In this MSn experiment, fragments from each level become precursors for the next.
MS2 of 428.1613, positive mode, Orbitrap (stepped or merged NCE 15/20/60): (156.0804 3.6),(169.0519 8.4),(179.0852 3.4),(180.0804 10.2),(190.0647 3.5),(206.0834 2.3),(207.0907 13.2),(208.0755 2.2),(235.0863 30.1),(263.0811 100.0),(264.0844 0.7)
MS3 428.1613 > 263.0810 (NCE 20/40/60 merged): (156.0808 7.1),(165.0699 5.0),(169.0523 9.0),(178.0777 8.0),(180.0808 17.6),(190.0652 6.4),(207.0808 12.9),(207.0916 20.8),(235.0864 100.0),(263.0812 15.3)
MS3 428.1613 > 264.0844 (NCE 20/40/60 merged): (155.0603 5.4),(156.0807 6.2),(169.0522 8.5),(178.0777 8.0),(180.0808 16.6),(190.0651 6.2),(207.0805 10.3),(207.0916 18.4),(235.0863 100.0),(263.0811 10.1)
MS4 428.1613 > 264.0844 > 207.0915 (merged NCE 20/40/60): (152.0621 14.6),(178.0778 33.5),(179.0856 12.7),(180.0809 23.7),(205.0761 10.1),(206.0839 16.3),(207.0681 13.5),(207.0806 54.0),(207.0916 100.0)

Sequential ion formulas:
C25H22N3O4+ -(C9H11NO2)-> C16H11N2O2+
What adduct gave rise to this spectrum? [M+H]+
Empirical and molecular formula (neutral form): C25H21N3O4
Candidate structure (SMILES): O=C(Cn1nc(-c2ccc3ccccc3c2)ccc1=O)NC(Cc1ccccc1)C(=O)O
